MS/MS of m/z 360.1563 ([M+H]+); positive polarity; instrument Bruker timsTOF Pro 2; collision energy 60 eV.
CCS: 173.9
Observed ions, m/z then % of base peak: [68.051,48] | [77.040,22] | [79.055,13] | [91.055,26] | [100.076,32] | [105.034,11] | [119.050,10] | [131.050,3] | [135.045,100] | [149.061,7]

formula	C18H21N3O5
smiles	COC1CC(c2nc(C)no2)N(C(=O)CCc2cccc3c2OCO3)C1
